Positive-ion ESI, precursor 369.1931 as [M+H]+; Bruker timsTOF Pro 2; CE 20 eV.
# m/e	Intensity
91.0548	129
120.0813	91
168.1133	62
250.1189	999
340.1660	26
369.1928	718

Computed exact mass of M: 368.1848
Candidate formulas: C20H24N4O3 (+2.7 ppm), C12H25F5N4O3 (+3.1 ppm), C15H30F2N4S2 (-5.9 ppm), C14H29ClN4O5 (+8.6 ppm); 58 CHNOPSFCl formulas within 10 ppm
Formula: C20H24N4O3
Q: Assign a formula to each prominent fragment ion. 250.1189 C12H16N3O3+; 168.1133 C8H14N3O+; 120.0813 C8H10N+; 91.0548 C7H7+
Chemical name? 1-benzyl-N-[5-(oxan-4-yl)-1H-pyrazol-3-yl]-5-oxopyrrolidine-3-carboxamide
Inferred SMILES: O=C(Nc1cc(C2CCOCC2)[nH]n1)C1CC(=O)N(Cc2ccccc2)C1
